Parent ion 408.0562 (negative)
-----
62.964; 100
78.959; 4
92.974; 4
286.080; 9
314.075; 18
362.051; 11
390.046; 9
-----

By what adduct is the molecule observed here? [M-H]-
Candidate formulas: C14H15F3N3O6P (-3.9 ppm), C13H11N7O9 (+4.0 ppm), C27H8FN3O (-4.1 ppm), C12H18F3NO9S (-4.8 ppm); 111 CHNOPSFCl formulas within 5 ppm
Formula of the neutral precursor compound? C14H15F3N3O6P
What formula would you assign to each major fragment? 390.046 C14H12F3N3O5P-; 362.051 C13H12F3N3O4P-; 314.075 C13H11F3N3O3-; 286.080 C12H11F3N3O2-; 92.974 CH2O3P-; 78.959 O3P-; 62.964 O2P-
Count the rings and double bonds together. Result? 8
Deduced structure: O=c1[nH]c2cc(C(F)(F)F)c(N3CCOCC3)cc2n(CP(=O)(O)O)c1=O
Proposed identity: Fanapanel
Instrument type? Orbitrap ID-X
Collision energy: 45% (normalized)
